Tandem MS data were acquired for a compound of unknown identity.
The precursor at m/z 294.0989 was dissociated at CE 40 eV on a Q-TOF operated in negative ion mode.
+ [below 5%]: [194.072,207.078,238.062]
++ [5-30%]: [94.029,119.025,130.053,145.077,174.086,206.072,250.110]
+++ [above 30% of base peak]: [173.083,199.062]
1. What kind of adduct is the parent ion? [M-H]-
2. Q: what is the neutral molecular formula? C15H13N5O2
3. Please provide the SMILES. Cc1nc(-c2cccc(NC(=O)c3cccnc3O)c2)n[nH]1
